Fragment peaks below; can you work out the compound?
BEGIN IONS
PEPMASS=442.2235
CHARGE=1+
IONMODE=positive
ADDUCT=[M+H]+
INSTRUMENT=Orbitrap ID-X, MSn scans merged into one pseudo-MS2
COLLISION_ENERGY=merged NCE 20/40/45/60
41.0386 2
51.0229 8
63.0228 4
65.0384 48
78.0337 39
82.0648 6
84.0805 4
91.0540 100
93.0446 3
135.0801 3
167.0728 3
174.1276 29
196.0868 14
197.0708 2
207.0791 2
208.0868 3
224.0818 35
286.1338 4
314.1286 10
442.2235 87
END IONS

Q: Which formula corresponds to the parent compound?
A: C26H27N5O2
Q: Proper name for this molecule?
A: N-(1-BENZYLPIPERIDIN-4-YL)-2-{2-OXO-3-PHENYL-1H,2H,3H-IMIDAZO[4,5-B]PYRIDIN-1-YL}ACETAMIDE
Q: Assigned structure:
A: O=C(Cn1c(=O)n(-c2ccccc2)c2ncccc21)NC1CCN(Cc2ccccc2)CC1
